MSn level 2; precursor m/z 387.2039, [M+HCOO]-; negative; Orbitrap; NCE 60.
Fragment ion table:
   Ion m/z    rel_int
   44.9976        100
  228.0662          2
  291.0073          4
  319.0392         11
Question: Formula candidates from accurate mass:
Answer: C19H26N4O2 (+0.4 ppm), C15H31FO7 (+0.9 ppm), C18H31ClN2O2 (-5.0 ppm); 20 CHNOPSFCl formulas within 5 ppm
Question: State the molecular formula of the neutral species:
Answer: C19H26N4O2
Question: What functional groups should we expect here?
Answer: urea; benzene ring; pyrazole
Question: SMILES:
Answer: CCCCOc1ccc(NC(=O)NCc2cc(C3CC3)n(C)n2)cc1
